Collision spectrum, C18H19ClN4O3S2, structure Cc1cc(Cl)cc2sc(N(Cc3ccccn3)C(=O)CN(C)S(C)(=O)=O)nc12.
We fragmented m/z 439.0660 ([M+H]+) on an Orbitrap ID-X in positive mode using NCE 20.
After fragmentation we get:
ABUNDANT (above 30% of base peak): 439.0659 [C18H20ClN4O3S2+]; 290.0516 [C14H13ClN3S+]
LESS ABUNDANT (5-30%): 360.0805 [C17H17ClN4OS+]; 359.0726 [C17H16ClN4OS+]; 302.0516 [C15H13ClN3S+]; 122.0269 [C3H8NO2S+]
LOW ABUNDANCE (below 5%): 331.0777 [C16H16ClN4S+]; 330.0459 [C16H13ClN3OS+]; 273.0250 [C14H10ClN2S+]
